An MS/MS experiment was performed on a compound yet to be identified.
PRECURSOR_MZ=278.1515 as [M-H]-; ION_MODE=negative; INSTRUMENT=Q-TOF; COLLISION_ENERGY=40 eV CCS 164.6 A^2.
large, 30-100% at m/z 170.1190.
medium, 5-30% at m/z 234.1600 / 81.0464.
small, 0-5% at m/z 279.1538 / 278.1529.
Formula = C14H21N3O3
Smiles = Cc1nc(C(=O)N2CCCC(C(C)(C)C(=O)O)C2)c[nH]1
Name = 2-methyl-2-[1-(2-methyl-1H-imidazole-4-carbonyl)piperidin-3-yl]propanoic acid
